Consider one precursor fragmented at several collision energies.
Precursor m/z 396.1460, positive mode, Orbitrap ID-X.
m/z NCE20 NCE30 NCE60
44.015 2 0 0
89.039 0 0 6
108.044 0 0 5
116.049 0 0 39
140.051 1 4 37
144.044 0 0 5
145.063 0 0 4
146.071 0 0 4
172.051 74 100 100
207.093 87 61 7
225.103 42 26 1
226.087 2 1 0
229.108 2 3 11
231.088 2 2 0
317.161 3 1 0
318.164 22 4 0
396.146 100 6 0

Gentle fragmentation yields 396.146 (C20H19FN5O3+) as the main ion, while stronger fragmentation makes 172.051 (C9H6N3O+) the main ion.
ADDUCT	[M+H]+
FORMULA	C20H18FN5O3
SMILES	COc1ccc(C2=NOC(CNC(=O)c3cn[nH]c3-c3ccncc3)C2)cc1F
